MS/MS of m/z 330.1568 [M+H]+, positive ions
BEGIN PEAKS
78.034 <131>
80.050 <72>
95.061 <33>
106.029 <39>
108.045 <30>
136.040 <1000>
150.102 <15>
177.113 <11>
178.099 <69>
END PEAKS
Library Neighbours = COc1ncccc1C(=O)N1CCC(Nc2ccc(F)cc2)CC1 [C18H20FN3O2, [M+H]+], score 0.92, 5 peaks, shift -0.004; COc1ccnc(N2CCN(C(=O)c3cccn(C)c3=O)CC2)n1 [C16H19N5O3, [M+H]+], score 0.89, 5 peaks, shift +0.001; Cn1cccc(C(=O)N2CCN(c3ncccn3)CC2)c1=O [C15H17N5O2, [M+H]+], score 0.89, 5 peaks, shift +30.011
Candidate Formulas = C11H22F3N5OS (-0.6 ppm), C16H19N5O3 (+2.2 ppm), C8H24ClN9OS (-5.4 ppm), C13H25F2NO4S (+7.0 ppm), C9H24FN7OS2 (+8.3 ppm); 41 CHNOPSFCl formulas within 10 ppm
Formula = C16H19N5O3
Fragments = 136.040 C7H6NO2+, 80.050 C5H6N+, 78.034 C5H4N+
Smiles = COc1ncccc1C(=O)NC1CCC(=O)NC1c1ccnn1C
Instrument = Bruker timsTOF Pro 2
Collision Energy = 40 eV
Ccs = 179.7
